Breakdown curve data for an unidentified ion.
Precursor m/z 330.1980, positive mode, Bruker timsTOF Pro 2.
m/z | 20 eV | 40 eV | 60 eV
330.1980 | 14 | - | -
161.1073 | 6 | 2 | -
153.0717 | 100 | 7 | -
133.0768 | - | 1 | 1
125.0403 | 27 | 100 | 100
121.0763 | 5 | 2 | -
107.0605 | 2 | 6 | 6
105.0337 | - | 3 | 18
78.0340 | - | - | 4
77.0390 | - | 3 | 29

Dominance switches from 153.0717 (C9H10FO+) to 125.0403 (C7H6FO+) across the collision energy range.
Adduct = [M+H]+
Fragments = 153.0717 C9H10FO+; 125.0403 C7H6FO+; 105.0337 C7H5O+; 77.0390 C6H5+
Formula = C19H24FN3O
Name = N-[(4-ethoxy-3-fluorophenyl)methyl]-1-(pyridin-2-yl)piperidin-4-amine
Smiles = CCOc1ccc(CNC2CCN(c3ccccn3)CC2)cc1F
